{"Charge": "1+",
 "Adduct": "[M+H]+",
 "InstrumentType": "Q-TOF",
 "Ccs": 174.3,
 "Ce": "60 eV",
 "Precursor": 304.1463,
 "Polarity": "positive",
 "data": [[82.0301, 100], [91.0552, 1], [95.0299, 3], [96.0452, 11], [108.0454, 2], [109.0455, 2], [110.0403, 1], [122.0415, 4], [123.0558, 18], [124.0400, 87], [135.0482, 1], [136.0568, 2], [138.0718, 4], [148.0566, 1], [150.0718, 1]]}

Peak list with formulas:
138.0718 C8H9FN+, 124.0400 C6H6NO2+, 123.0558 C6H7N2O+, 122.0415 C7H5FN+, 95.0299 C6H4F+
What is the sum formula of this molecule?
C16H18FN3O2
Write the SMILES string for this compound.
Cc1nc(C(=O)N2CCN(c3ccc(F)cc3)CC2)c(C)o1
Give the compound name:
1-(2,5-dimethyl-1,3-oxazole-4-carbonyl)-4-(4-fluorophenyl)piperazine
